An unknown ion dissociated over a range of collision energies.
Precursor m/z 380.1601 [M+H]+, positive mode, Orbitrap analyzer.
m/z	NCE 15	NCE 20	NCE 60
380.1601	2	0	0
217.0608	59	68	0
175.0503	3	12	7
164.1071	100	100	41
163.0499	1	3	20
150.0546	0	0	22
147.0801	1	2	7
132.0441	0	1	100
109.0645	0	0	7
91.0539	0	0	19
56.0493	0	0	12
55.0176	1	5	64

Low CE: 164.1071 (C10H14NO+) most intense. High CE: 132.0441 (C8H6NO+) most intense.
What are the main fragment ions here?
217.0608 C11H9N2O3+, 175.0503 C9H7N2O2+, 164.1071 C10H14NO+, 163.0499 C8H7N2O2+, 132.0441 C8H6NO+, 91.0539 C7H7+, 56.0493 C3H6N+, 55.0176 C3H3O+
What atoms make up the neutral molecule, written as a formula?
C21H21N3O4
Structure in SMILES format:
O(C)c1cccc(C2(NC(=O)CCn3c(=O)[nH]c(=O)c4ccccc43)CC2)c1
